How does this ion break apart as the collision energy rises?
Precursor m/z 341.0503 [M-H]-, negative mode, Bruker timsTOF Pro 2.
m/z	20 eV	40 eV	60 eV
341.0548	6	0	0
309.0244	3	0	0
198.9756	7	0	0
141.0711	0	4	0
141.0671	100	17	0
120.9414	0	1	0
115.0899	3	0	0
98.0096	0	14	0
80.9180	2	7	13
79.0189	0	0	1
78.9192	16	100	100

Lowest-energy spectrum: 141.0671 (C6H9N2O2-) on top. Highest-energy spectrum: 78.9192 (Br-) on top.
Which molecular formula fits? C14H19BrN2O3
2D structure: COc1ccc(Br)cc1CC(=O)NC(C(N)=O)C(C)C
